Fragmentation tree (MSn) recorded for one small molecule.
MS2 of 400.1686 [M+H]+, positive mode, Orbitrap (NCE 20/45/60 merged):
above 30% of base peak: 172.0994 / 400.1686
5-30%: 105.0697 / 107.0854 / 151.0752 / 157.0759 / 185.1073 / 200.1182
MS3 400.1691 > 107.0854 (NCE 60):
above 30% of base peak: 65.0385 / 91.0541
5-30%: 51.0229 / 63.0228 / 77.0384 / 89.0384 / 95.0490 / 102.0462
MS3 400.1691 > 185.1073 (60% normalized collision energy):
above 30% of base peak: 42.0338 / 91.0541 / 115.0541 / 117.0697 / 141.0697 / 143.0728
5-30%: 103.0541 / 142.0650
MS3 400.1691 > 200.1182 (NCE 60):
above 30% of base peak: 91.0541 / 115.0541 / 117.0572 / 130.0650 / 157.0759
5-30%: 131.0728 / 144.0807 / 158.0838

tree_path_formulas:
C21H26N3O3S+ -(C13H15N3O3S)-> C8H11+
C21H26N3O3S+ -(C9H13NO3S)-> C12H13N2+
C21H26N3O3S+ -(C9H12O3S)-> C12H14N3+
Formula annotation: C21H25N3O3S. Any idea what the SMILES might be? COc1cc(C)c(C)cc1S(=O)(=O)NCCc1ccc(-c2ccnn2C)cc1.
